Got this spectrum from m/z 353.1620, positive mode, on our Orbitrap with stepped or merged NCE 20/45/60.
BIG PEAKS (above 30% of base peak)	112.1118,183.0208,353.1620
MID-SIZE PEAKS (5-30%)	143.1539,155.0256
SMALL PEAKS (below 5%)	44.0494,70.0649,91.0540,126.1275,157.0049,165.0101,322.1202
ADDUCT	[M+H]+
FORMULA	C18H25ClN2O3
SMILES	O=C(Cc1cc(Cl)c2c(c1)OCCO2)N1CCC(CCNC)CC1
